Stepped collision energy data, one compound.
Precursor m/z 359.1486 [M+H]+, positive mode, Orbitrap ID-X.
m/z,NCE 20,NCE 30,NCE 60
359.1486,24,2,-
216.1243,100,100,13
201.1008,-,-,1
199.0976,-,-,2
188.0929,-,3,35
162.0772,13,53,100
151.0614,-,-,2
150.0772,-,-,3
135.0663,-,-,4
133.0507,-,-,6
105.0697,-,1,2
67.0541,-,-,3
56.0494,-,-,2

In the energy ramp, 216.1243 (C11H14N5+) starts as the base peak and 162.0772 (C7H8N5+) ends as it.
Question: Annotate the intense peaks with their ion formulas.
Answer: 216.1243 C11H14N5+; 188.0929 C9H10N5+; 162.0772 C7H8N5+
Question: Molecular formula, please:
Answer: C16H19ClN8
Question: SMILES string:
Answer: n1cc(Cl)cnc1N(C)C1CCN(c2ncnc3c2ncn3C)CC1
Question: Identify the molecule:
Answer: 5-chloro-N-methyl-N-[1-(9-methyl-9H-purin-6-yl)piperidin-4-yl]pyrimidin-2-amine
